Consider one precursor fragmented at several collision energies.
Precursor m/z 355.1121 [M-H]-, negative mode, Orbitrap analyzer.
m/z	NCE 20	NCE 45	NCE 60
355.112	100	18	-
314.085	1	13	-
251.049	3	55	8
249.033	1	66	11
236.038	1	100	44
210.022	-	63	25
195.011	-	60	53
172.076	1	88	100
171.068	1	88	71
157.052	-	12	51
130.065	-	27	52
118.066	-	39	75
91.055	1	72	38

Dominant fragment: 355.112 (C19H19N2O3S-) at low energy, 172.076 (C11H10NO-) at high energy.
1. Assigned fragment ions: 251.049 C11H11N2O3S-; 249.033 C11H9N2O3S-; 236.038 C11H10NO3S-; 172.076 C11H10NO-; 171.068 C11H9NO-; 157.052 C10H7NO-; 130.065 C9H8N-; 118.066 C8H8N-
2. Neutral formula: C19H20N2O3S
3. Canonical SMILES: Cc1noc(C)c1-c1ccc(S(=O)(=O)NCCc2ccccc2)cc1
4. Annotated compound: 4-(3,5-DIMETHYL-1,2-OXAZOL-4-YL)-N-(2-PHENYLETHYL)BENZENE-1-SULFONAMIDE
